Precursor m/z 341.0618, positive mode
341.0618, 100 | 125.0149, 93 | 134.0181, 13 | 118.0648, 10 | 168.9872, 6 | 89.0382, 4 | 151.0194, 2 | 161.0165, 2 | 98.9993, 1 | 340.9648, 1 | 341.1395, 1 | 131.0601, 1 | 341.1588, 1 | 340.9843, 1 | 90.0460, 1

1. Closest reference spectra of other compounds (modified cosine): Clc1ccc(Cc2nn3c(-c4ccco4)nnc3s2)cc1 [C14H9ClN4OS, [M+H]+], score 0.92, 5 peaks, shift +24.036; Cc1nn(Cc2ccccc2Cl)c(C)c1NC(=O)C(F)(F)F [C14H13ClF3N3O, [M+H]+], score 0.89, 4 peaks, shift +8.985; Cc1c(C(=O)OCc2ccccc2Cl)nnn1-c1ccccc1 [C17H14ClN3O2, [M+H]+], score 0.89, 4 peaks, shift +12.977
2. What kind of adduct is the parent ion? [M+H]+
3. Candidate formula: C17H13ClN4S
4. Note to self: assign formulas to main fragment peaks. 125.0149 C7H6Cl+, 89.0382 C7H5+
5. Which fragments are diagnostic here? 125.0149 = chlorobenzyl
6. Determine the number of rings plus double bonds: 13
7. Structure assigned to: 6-(3-chlorobenzyl)-3-(4-methylphenyl)[1,2,4]triazolo[3,4-b][1,3,4]thiadiazole
8. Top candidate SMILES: c1cc(-c2nnc3sc(Cc4cccc(Cl)c4)nn23)ccc1C
9. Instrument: Orbitrap ID-X
10. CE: NCE 20/45/60 merged
